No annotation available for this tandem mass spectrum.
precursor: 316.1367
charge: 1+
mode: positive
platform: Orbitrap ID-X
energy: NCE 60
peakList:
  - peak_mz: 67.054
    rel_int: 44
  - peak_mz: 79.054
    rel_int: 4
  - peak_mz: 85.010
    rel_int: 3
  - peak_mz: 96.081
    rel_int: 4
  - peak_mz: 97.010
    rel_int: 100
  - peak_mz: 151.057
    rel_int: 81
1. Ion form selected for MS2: [M+H-H2O]+
2. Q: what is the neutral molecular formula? C18H23NO3S
3. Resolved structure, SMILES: Cc1cc(C(O)CNC(=O)C2(c3cccs3)CCCC2)c(C)o1
4. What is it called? N-(2-(2,5-dimethylfuran-3-yl)-2-hydroxyethyl)-1-(thiophen-2-yl)cyclopentane-1-carboxamide
